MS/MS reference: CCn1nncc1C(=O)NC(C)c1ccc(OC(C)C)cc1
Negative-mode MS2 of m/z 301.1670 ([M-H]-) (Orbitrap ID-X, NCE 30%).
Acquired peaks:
40.0188: I = 0.08 "C2H2N-"; 68.0500: I = 1.00; 96.0561: I = 0.06 "C4H6N3-"
